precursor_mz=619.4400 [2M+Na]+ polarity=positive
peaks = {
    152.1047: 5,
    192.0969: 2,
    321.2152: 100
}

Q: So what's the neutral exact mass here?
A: 298.2256
Q: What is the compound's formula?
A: C16H30N2O3
Q: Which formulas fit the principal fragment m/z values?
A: 321.2152 C16H30N2NaO3+, 152.1047 C7H15NNaO+
Q: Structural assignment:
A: CC(CCC1CCCO1)NC(=O)N(C)CC1CCCC1O
Q: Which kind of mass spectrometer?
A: Bruker timsTOF Pro 2
Q: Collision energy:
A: 40 eV
Q: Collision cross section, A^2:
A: 247.1
